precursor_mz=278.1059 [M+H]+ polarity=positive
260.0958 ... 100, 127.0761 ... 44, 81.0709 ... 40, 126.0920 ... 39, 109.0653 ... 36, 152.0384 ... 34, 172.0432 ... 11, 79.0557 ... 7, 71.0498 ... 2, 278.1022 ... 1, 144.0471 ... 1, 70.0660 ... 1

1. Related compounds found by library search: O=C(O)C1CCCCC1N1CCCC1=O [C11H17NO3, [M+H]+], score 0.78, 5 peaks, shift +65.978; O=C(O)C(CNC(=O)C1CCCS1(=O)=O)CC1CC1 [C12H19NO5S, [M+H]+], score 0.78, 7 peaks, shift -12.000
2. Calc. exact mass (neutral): 277.0984
3. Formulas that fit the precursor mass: C6H18Cl2FN7 (+0.5 ppm), C11H19NO5S (+0.8 ppm), C10H17FN3O3P (-1.9 ppm); 28 CHNOPSFCl formulas within 10 ppm
4. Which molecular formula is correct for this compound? C11H19NO5S
5. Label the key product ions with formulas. 260.0958 C11H18NO4S+; 127.0761 C7H11O2+; 81.0709 C6H9+
6. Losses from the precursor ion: H2O (water) to 260.0958
7. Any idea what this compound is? 4-(oxolane-3-sulfonamido)cyclohexane-1-carboxylic acid
8. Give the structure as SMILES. O=C(O)C1CCC(NS(=O)(=O)C2CCOC2)CC1
9. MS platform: Bruker timsTOF Pro 2
10. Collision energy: 20 eV
11. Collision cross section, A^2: 154.4
